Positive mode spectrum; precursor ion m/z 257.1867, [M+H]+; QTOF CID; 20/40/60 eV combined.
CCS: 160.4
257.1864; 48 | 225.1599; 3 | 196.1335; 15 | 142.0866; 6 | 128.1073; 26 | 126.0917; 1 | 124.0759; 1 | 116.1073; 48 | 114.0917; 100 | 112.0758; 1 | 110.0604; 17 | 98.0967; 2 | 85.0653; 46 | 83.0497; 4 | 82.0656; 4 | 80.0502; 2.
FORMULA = C13H24N2O3
FRAGMENTS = 116.1073 C6H14NO+, 114.0917 C6H12NO+, 85.0653 C5H9O+
SMILES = CCC1CN(C(=O)C2(OC)CCNCC2)CCO1
NAME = 2-ethyl-4-(4-methoxypiperidine-4-carbonyl)morpholine
